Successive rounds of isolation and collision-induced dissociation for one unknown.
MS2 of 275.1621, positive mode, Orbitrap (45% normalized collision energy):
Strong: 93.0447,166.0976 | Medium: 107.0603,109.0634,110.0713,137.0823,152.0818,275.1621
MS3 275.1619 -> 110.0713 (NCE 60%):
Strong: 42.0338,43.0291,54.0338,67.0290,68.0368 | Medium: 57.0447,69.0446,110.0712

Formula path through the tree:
C13H19N6O+ -(C8H11N3O)-> C5H8N3+
{"adduct": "[M+H]+", "formula": "C13H18N6O", "smiles": "COCc1nc(C)cc(N2CC(c3n[nH]c(C)n3)C2)n1"}
